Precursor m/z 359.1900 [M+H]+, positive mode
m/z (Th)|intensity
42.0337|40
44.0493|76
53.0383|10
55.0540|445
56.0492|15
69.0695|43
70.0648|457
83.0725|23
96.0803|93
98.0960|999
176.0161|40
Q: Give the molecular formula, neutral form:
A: C19H26N4OS
Q: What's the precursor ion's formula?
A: C19H27N4OS+
Q: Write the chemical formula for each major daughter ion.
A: 176.0161 C9H6NOS+, 98.0960 C6H12N+, 96.0803 C6H10N+, 70.0648 C4H8N+, 69.0695 C5H9+, 55.0540 C4H7+, 44.0493 C2H6N+, 42.0337 C2H4N+
Q: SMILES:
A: Cc1nc2ccc(C(=O)NC3CCN(C4CCN(C)CC4)C3)cc2s1
Q: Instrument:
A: Orbitrap ID-X
Q: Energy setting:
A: 60% (normalized)
